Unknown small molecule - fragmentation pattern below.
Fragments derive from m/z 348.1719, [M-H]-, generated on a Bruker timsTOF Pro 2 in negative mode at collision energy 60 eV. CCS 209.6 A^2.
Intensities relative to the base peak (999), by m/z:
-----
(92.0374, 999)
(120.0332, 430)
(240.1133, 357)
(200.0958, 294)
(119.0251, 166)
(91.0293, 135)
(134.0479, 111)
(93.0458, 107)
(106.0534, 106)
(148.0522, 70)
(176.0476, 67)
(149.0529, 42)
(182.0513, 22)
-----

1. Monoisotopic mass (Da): 349.1790
2. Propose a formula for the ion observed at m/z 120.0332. C6H4N2O-
3. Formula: C21H23N3O2
4. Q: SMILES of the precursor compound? CN(Cc1ccccc1)C(=O)c1ccc(NC(=O)C2(C)CC=CC2)nc1
5. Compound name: N-benzyl-N-methyl-6-(1-methylcyclopent-3-ene-1-amido)pyridine-3-carboxamide
